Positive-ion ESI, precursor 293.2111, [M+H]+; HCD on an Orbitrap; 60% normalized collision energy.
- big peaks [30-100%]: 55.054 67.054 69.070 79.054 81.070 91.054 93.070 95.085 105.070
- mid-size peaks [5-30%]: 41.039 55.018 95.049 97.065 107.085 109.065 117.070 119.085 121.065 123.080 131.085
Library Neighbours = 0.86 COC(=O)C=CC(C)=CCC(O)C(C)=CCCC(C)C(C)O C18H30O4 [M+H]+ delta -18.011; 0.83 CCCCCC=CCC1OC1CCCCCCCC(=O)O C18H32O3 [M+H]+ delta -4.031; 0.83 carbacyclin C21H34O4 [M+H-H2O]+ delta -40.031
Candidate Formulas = C18H28O3 (-0.1 ppm), C11H28N6OS (-2.4 ppm), C13H29ClN4O (+2.9 ppm), C12H29N4O2P (+3.5 ppm), C15H29FO4 (-4.0 ppm); 6 CHNOPSFCl formulas within 5 ppm
Formula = C18H28O3
